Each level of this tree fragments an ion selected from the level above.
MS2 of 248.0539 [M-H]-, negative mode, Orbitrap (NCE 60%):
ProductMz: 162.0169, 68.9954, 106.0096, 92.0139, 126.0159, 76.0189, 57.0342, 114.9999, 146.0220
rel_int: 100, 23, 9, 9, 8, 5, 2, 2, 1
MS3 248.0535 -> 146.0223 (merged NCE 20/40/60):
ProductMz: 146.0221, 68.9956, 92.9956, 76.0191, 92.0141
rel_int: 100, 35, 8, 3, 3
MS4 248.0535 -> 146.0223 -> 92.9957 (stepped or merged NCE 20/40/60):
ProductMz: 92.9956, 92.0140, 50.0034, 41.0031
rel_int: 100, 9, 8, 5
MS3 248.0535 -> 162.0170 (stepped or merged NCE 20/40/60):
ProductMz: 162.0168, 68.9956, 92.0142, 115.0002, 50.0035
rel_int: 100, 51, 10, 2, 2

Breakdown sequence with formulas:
C10H9F3NO3- -(C4H6O3)-> C6H3F3N- -(C3H3N)-> C3F3-
C10H9F3NO3- -(C4H6O2)-> C6H3F3NO-
Q: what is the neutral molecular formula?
C10H10F3NO3
Which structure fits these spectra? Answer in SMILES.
CC(C)Oc1nc(C(F)(F)F)ccc1C(=O)O
